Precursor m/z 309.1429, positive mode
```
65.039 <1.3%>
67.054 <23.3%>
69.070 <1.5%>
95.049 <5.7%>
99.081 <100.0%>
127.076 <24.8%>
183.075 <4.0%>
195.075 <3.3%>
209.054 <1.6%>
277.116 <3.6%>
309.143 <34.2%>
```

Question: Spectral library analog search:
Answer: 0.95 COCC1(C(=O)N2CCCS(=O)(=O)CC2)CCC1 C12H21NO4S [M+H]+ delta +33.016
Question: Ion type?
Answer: [M+H]+
Question: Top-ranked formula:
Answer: C13H19F3N2O3
Question: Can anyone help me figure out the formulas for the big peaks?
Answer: 277.116 C12H16F3N2O2+; 195.075 C7H10F3N2O+; 183.075 C6H10F3N2O+; 127.076 C7H11O2+; 99.081 C6H11O+; 95.049 C6H7O+; 67.054 C5H7+
Question: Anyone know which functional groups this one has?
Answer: amide; methoxy; pyrrolidine; trifluoromethyl
Question: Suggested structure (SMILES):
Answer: C1CCC1(COC)C(=O)N1CC(C(N)=O)C(C(F)(F)F)C1
Question: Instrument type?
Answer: Bruker timsTOF Pro 2
Question: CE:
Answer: 20 eV
Question: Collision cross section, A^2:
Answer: 160.5
